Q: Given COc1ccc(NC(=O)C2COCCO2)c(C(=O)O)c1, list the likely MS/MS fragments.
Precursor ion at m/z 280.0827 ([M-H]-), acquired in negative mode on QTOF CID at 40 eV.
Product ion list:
intense: 134.0244 [C7H4NO2-]
moderate: 106.0290 [C6H4NO-] 107.0367 221.0690 [C11H11NO4-]
faint: 177.0425 78.0341 [C5H4N-]
